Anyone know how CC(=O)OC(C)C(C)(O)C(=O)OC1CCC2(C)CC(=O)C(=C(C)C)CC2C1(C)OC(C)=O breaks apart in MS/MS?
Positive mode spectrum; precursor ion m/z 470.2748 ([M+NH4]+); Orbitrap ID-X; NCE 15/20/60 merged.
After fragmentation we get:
67.0541 8 C5H7+
93.0698 4 C7H9+
95.0854 59 C7H11+
111.0805 5 C7H11O+
119.0854 5 C9H11+
123.0805 14 C8H11O+
133.1012 5 C10H13+
147.0804 4 C10H11O+
161.0962 5 C11H13O+
217.1591 100 C15H21O+
235.1697 5 C15H23O2+
393.2279 48 C22H33O6+
